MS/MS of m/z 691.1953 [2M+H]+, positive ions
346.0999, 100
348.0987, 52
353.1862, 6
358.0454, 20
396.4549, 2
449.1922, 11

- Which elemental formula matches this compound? C16H18ClF2NO3
- Which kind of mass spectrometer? Bruker timsTOF Pro 2
- Collision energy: 20 eV
- CCS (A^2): 252.9
